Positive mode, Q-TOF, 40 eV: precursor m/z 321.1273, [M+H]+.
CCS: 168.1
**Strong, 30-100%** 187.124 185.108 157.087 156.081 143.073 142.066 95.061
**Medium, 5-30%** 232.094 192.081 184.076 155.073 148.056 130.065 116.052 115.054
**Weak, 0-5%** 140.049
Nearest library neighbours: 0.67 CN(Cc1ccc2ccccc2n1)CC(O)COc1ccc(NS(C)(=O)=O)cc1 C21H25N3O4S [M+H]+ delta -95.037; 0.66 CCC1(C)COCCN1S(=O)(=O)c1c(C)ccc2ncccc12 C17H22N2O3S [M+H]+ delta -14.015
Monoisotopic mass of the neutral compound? 320.1195
Neutral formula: C16H20N2O3S
For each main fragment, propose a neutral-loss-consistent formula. 187.124 C12H15N2+, 185.108 C12H13N2+, 156.081 C11H10N+, 143.073 C10H9N+, 142.066 C10H8N+
Candidate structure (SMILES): CCN(Cc1ccc2ccccc2n1)C(=O)C(C)S(C)(=O)=O
